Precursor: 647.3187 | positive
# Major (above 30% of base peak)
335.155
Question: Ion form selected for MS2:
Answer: [2M+Na]+
Question: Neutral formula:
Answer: C16H22F2N2O2
Question: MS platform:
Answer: Bruker timsTOF Pro 2
Question: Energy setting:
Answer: 20 eV
Question: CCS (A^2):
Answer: 232.8
